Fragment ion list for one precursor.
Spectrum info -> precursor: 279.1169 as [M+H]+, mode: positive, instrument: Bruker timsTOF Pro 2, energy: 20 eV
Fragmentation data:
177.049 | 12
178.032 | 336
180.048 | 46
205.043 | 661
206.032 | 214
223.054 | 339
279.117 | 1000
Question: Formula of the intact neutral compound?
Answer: C14H18N2O2S
Question: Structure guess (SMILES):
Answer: CCC(C)NC(=O)Cc1nc(-c2ccco2)c(C)s1
Question: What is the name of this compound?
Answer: N-(butan-2-yl)-2-[4-(furan-2-yl)-5-methyl-1,3-thiazol-2-yl]acetamide
